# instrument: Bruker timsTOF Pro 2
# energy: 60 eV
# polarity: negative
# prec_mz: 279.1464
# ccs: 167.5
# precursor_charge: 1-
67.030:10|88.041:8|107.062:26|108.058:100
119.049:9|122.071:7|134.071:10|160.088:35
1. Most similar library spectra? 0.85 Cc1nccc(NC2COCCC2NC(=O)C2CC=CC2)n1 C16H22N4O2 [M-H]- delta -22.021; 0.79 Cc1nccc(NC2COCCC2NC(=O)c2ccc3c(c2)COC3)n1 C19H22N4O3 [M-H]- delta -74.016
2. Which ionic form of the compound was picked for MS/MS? [M-H]-
3. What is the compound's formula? C13H20N4O3
4. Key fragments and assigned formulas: 160.088 C9H10N3-, 108.058 C5H6N3-, 107.062 C6H7N2-
5. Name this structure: 2-methoxy-N-[(3S,4S)-3-[(2-methylpyrimidin-4-yl)amino]oxan-4-yl]acetamide
6. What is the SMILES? COCC(=O)NC1CCOCC1Nc1ccnc(C)n1
